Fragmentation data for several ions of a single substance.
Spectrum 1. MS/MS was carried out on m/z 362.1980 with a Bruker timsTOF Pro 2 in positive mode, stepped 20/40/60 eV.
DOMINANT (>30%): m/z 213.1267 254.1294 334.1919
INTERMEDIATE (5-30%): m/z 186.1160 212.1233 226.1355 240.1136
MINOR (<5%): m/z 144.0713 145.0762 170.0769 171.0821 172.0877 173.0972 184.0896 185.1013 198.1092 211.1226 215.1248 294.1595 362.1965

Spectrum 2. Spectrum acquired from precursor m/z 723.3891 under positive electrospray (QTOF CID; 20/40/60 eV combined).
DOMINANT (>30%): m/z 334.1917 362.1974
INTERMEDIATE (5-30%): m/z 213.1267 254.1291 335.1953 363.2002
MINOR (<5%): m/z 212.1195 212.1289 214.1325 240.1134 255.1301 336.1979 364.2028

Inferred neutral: 361.1907 from 362.1980 as [M+H]+, 361.1909 from 723.3891 as [2M+H]+
1. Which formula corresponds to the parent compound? C21H23N5O
2. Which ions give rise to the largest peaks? from the [2M+H]+ precursor, 362.1974 C21H24N5O+, 334.1917 C21H24N3O+, 254.1291 C15H16N3O+, 240.1134 C14H14N3O+
3. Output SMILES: C#CCCC1(CCC(=O)Nc2ccc(-c3cn4c(n3)CCCC4)cc2)N=N1
